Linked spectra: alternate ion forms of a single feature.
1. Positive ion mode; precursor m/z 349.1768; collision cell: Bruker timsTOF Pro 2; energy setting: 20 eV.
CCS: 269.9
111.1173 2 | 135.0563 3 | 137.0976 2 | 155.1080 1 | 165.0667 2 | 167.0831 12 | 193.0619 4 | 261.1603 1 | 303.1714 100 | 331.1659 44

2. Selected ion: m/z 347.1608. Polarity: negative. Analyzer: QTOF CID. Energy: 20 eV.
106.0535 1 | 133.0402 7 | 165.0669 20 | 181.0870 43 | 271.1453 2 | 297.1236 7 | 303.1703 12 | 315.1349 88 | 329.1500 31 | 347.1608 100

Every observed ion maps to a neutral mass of 348.1695 from 349.1768 as [M+H]+, 348.1681 from 347.1608 as [M-H]-.
formula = C18H24N2O5
fragments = from the [M-H]- precursor, 329.1500 C18H21N2O4-, 315.1349 C17H19N2O4-, 303.1703 C17H23N2O3-, 181.0870 C10H13O3-, 165.0669 C8H9N2O2-
smiles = c1(NC(=O)OC)ccc(NC(=O)CC2(C(=O)O)CCCCCC2)cc1
